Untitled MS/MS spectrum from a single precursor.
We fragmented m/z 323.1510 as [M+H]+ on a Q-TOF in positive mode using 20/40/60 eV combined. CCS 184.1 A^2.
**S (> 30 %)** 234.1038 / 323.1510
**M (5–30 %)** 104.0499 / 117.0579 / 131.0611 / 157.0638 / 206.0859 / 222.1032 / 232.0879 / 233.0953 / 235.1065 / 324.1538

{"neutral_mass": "322.1430", "formula": "C18H18N4O2", "rdbe": "12", "smiles": "c1(CNC(=O)COC)cn(-c2ccccc2)nc1-c1ccncc1"}
